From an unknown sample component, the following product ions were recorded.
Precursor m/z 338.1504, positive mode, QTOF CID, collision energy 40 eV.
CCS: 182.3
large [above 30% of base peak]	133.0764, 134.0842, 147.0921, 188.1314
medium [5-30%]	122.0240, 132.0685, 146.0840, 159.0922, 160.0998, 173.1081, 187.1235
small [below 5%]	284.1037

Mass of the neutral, [M+H]+ basis: 338.1504 - 1.0073 = 337.1431 Da
Candidates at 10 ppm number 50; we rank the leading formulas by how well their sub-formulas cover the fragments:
C10H21FN7O3P +1.1 ppm, 100%
C19H19N3O3 +1.4 ppm, 100%
C16H20FN3O4 -2.0 ppm, 99%
C13H20N7O2P +4.5 ppm, 99%
Fragment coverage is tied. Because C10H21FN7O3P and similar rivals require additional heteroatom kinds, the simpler C19H19N3O3 is chosen (+1.4 ppm; RDBE 12).
Major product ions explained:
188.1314 C12H16N2+, loss of C7H4NO3
187.1235 C12H15N2+, loss of C7H5NO3
147.0921 C9H11N2+, loss of C10H9NO3
134.0842 C8H10N2+, loss of C11H10NO3
133.0764 C8H9N2+, loss of C11H11NO3
Cleaved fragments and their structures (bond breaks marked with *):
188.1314 *N1CCN(CC2CC2)c2ccccc21
187.1235 *N1CCN(CC2CC2)c2ccccc21
147.0921 *CN1CCN(*)c2ccccc21
134.0842 *N1CCN(*)c2ccccc21
The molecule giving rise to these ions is O=C(O)c1ccc(C(=O)N2CCN(CC3CC3)c3ccccc32)nc1 (C19H19N3O3).
